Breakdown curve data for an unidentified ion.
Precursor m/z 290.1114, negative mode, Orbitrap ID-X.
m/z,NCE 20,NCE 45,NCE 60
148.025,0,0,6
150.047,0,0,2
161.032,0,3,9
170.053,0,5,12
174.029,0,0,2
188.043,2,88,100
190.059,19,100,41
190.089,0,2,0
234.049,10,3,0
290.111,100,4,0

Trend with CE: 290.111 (C12H15F3N3O2-) dominant early, 188.043 (C7H5F3N3-) dominant late.
- So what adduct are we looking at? [M-H]-
- Which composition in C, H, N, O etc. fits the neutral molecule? C12H16F3N3O2
- Predicted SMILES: CC(C)(C)OC(=O)N1CCc2c(C(F)(F)F)n[nH]c2C1
